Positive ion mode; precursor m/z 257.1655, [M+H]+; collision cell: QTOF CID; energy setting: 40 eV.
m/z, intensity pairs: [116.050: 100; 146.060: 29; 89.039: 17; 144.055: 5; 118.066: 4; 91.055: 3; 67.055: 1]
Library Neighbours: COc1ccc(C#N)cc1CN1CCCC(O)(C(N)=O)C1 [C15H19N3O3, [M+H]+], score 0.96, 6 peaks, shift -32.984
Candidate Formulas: C8H22ClFN6 (+1.5 ppm), C16H20N2O (+2.6 ppm), C6H18F2N8O (+4.1 ppm), C10H22F2N2O3 (-6.3 ppm), C9H17FN8 (+8.6 ppm); 10 CHNOPSFCl formulas within 10 ppm
Formula: C16H20N2O
Diagnostic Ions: 91.055 = benzyl/tropylium
Smiles: COc1cc(C#N)ccc1CN1CCCC1C1CC1
Name: 4-[(2-cyclopropylpyrrolidin-1-yl)methyl]-3-methoxybenzonitrile
